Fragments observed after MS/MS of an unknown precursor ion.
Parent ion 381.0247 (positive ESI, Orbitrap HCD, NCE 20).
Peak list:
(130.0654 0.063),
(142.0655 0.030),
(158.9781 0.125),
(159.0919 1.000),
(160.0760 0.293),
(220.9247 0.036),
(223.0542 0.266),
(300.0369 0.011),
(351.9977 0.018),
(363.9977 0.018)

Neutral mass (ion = [M+H]+): 381.0247 - 1.0073 = 380.0174 Da.
Formula: C15H13ClN4O2S2, +1.5 ppm, RDBE 11 (one of 105 candidates at 5 ppm).
The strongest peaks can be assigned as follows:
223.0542 C10H11N2O2S+, loss of C5H3ClN2S
220.9247 C5H2ClN2O2S2+, loss of C10H12N2
159.0919 C10H11N2+, loss of C5H3ClN2O2S2
158.9781 C5H4ClN2S+, loss of C10H10N2O2S
130.0654 C9H8N+, loss of C6H6ClN3O2S2; indolylmethyl (quinolinium)
We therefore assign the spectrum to NCCc1cn(S(=O)(=O)c2c(Cl)nc3sccn23)c2ccccc12, a compound of formula C15H13ClN4O2S2.
